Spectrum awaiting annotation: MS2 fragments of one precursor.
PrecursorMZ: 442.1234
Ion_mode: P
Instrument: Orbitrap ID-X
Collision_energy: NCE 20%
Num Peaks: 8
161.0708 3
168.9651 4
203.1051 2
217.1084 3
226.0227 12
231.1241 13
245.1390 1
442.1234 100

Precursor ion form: [M+H]+. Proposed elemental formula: C21H24BrN5O. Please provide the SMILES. CCc1noc(-c2cccnc2N2CCCN(Cc3ccc(Br)cc3)CC2)n1. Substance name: 1-[(4-BROMOPHENYL)METHYL]-4-[3-(3-ETHYL-1,2,4-OXADIAZOL-5-YL)PYRIDIN-2-YL]-1,4-DIAZEPANE.
